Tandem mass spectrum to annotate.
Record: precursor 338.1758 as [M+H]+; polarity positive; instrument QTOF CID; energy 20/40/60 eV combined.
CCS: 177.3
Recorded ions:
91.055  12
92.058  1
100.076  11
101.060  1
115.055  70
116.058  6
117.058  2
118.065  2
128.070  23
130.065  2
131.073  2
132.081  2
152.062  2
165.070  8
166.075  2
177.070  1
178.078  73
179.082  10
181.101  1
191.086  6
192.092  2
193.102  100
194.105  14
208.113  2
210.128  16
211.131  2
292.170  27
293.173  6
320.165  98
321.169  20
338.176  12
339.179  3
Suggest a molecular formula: C21H23NO3
Predicted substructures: carboxylic acid; amide; benzene ring
SMILES: CC(CC(=O)O)CC(=O)N1Cc2ccccc2C(c2ccccc2)C1
